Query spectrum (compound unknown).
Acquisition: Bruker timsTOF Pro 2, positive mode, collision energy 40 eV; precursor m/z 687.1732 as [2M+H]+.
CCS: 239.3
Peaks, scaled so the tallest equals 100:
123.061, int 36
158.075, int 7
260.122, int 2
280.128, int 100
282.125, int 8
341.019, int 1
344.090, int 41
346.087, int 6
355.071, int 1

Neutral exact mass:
343.0824
Precursor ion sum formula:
C28H37F2N6O4S4+
Peak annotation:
344.090 C14H19FN3O2S2+
Formula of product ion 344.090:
C14H19FN3O2S2+
Suggest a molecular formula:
C14H18FN3O2S2
Total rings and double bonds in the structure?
7
Groups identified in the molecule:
sulfonamide, benzene ring, aryl fluoride
Output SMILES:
Cc1ccc(CS(=O)(=O)Nc2nnc(C(C)(C)C)s2)c(F)c1
